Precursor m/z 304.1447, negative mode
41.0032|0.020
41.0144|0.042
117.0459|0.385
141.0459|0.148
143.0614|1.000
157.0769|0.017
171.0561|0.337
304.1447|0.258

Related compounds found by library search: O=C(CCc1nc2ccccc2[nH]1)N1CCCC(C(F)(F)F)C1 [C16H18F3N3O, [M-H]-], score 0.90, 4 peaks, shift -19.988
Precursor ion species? [M-H]-
Mass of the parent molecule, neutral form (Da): 305.1528
Deduce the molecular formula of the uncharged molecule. C19H19N3O
Top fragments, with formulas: 171.0561 C10H7N2O-; 143.0614 C9H7N2-; 141.0459 C9H5N2-; 117.0459 C7H5N2-
Give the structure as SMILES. Cc1cccc(N2CC(c3nc4ccccc4[nH]3)CC2=O)c1C
MS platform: Orbitrap ID-X, MSn scans merged into one pseudo-MS2
CE: NCE 20/40/45/60 merged
